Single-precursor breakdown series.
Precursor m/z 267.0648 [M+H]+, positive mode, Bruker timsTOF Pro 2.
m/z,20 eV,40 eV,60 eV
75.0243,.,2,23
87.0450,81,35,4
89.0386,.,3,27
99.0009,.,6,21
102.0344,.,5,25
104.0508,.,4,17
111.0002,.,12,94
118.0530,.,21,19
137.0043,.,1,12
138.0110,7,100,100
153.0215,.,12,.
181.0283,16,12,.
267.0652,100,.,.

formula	C11H11ClN4O2
smiles	n1nn(CCC(=O)OC)nc1-c1ccc(Cl)cc1
name	methyl 3-[5-(4-chlorophenyl)-2H-1,2,3,4-tetrazol-2-yl]propanoate
